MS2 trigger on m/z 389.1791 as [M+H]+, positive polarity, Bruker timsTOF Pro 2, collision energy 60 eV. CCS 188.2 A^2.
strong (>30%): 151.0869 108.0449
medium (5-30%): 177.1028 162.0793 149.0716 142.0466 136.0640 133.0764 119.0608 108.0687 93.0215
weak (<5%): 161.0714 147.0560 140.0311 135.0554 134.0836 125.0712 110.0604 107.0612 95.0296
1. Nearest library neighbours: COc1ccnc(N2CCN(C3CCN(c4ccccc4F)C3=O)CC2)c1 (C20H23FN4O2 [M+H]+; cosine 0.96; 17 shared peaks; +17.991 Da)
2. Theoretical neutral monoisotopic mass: 388.1711
3. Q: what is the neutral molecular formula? C20H22F2N4O2
4. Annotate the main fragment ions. 177.1028 C10H13N2O+, 162.0793 C9H10N2O+, 151.0869 C8H11N2O+, 142.0466 C7H6F2N+, 133.0764 C8H9N2+, 119.0608 C7H7N2+, 108.0687 C6H8N2+, 108.0449 C6H6NO+
5. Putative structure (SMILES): COc1ccnc(N2CCN(C3CCN(c4c(F)cccc4F)C3=O)CC2)c1
